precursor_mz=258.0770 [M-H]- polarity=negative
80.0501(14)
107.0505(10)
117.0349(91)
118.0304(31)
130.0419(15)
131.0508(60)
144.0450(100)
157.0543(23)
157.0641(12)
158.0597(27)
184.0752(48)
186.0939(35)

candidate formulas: C14H13NO4 (-0.7 ppm), C9H14ClN5O2 (+2.6 ppm), C8H19Cl2N3O2 (-4.5 ppm), C7H18NO7P (+8.4 ppm), C12H12F3NO2 (+8.7 ppm); 23 CHNOPSFCl formulas within 10 ppm
formula: C14H13NO4
precursor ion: C14H12NO4-
smiles: O=C(O)C1CCCN1C(=O)c1coc2ccccc12
instrument: Bruker timsTOF Pro 2
collision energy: 60 eV
ccs: 160.2
